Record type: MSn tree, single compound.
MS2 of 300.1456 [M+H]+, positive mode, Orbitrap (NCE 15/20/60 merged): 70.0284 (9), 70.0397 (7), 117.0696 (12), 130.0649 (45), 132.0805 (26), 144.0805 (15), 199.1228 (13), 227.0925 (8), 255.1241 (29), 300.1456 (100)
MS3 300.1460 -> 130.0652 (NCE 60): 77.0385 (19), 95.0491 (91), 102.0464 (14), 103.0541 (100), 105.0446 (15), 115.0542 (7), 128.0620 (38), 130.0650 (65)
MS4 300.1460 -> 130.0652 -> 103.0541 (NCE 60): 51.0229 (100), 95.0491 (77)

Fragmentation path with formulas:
C15H18N5O2+ -(C6H10N4O2)-> C9H8N+ -(CHN)-> C8H7+
Q: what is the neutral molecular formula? C15H17N5O2. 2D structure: CCn1nncc1C(=O)N1Cc2ccccc2CC1C(N)=O.
